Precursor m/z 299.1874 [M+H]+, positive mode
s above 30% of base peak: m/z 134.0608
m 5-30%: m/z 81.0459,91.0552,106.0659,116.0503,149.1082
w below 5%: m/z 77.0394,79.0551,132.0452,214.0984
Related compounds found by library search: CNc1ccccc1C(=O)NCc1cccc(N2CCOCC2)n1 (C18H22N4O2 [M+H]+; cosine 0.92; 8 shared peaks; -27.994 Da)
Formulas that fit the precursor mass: C17H22N4O (+2.6 ppm), C13H28ClFN2O2 (-7.4 ppm), C14H28F2O2S (+7.8 ppm); 17 CHNOPSFCl formulas within 10 ppm
Provide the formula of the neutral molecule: C17H22N4O
What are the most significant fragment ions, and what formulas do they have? 149.1082 C9H13N2+, 134.0608 C8H8NO+, 116.0503 C8H6N+, 106.0659 C7H8N+, 91.0552 C7H7+, 81.0459 C4H5N2+, 79.0551 C6H7+, 77.0394 C6H5+
Index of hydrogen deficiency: 9
What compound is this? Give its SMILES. CNc1ccccc1C(=O)NCc1ccn(C2CCCC2)n1
Instrument: Bruker timsTOF Pro 2
Energy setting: 40 eV
CCS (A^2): 174.0
